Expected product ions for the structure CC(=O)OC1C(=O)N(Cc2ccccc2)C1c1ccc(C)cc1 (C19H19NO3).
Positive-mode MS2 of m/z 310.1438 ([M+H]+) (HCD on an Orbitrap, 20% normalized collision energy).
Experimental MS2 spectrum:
msms = [
    (43.0178,0.57,"C2H3O+"),
    (91.0541,0.46,"C7H7+"),
    (105.0697,0.05,"C8H9+"),
    (131.0854,0.05,"C10H11+"),
    (135.0802,0.12,"C9H11O+"),
    (159.0803,0.04,"C11H11O+"),
    (177.0909,0.15,"C11H13O2+"),
    (207.1168,0.06,"C16H15+"),
    (210.1275,1.00,"C15H16N+"),
    (268.1330,0.08,"C17H18NO2+")
]
